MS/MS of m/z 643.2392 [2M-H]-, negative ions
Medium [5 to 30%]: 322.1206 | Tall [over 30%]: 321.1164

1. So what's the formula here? C15H16F2N4O2
2. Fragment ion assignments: 321.1164 C15H15F2N4O2-
3. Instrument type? Bruker timsTOF Pro 2
4. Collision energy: 20 eV
5. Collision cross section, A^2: 235.9
